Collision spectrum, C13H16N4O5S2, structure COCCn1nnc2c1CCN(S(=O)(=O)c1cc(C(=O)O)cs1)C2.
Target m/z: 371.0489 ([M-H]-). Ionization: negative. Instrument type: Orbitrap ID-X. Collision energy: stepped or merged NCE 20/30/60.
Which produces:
S, 30-100%: 245.0714, 80.9802, 64.9700, 149.0833. M, 5-30%: 122.0725, 63.9623, 123.0678, 263.0973.
